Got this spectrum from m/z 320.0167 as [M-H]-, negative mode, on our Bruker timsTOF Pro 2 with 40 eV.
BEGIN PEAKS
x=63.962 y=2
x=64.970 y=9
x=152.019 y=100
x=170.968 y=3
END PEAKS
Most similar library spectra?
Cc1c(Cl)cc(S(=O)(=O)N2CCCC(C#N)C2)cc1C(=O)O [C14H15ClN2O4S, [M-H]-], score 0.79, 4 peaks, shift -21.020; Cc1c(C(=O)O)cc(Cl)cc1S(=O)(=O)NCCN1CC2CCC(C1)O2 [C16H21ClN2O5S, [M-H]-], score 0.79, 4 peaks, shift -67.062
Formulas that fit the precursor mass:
C12H13ClFNO4S (+0.6 ppm), C7H14Cl2FN5O2S (+3.3 ppm), C8H11F3NO7P (+4.5 ppm), C9H13ClN5O2PS (+7.4 ppm); 85 CHNOPSFCl formulas within 10 ppm
Which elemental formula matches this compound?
C12H13ClFNO4S
Main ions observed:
152.019 C4H7FNO2S-, 64.970 HO2S-
Substructure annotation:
carboxylic acid, sulfonamide, benzene ring, pyrrolidine, aryl chloride
What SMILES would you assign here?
Cc1c(Cl)cc(C(=O)O)cc1S(=O)(=O)N1CCC(F)C1
